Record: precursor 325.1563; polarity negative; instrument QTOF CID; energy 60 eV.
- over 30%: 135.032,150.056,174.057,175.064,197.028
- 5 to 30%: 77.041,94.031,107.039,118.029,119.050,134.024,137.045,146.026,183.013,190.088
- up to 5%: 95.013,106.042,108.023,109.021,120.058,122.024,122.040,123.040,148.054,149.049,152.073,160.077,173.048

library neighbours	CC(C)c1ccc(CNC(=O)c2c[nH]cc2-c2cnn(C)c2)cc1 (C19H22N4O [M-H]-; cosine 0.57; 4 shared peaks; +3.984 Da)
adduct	[M-H]-
formula	C19H22N2O3
precursor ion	C19H21N2O3-
fragments	175.064 C10H9NO2-, 150.056 C8H8NO2-, 135.032 C7H5NO2-
smiles	COc1cc(OC)cc(N2CCC(NC(=O)c3ccccc3)C2)c1
